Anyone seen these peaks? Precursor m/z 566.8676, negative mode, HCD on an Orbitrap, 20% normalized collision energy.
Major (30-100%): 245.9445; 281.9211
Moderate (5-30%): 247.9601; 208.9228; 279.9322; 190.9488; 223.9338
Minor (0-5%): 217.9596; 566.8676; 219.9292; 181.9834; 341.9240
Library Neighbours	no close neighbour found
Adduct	[M-H]-
Formula	C16H16Cl4N2O4S4
Fragments	281.9211 C8H6Cl2NO2S2-, 279.9322 C8H7ClNO2S3-, 247.9601 C8H7ClNO2S2-, 245.9445 C8H5ClNO2S2-
Groups	sulfonamide; benzene ring; aryl chloride
Name	KC7f2
Smiles	O=S(=O)(NCCSSCCNS(=O)(=O)c1cc(Cl)ccc1Cl)c1cc(Cl)ccc1Cl
